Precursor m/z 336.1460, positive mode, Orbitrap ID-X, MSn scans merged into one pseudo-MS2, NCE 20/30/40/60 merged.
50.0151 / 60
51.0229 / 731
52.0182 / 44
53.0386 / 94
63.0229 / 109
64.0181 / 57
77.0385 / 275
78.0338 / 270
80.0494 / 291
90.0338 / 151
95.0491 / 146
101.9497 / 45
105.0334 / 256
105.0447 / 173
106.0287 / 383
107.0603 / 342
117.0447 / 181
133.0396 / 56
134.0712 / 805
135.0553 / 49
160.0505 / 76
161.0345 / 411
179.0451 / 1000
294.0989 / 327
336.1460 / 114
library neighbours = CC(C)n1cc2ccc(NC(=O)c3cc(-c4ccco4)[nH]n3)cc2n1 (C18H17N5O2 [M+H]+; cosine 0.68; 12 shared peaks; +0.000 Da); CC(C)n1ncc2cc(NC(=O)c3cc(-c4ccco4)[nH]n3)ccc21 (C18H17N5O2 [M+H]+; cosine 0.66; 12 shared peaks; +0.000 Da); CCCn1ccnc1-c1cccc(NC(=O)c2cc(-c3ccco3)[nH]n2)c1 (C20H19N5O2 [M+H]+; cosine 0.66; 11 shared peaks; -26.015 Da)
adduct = [M+H]+
neutral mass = 335.1382
candidate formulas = C18H17N5O2 (+1.5 ppm), C10H21N7O4S (+3.4 ppm), C8H23F2N7OS2 (+4.1 ppm), C9H23ClFN5O5 (+4.6 ppm); 26 CHNOPSFCl formulas within 5 ppm
formula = C18H17N5O2
smiles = CC(C)n1ncc2ccc(NC(=O)c3cc(-c4ccco4)[nH]n3)cc21
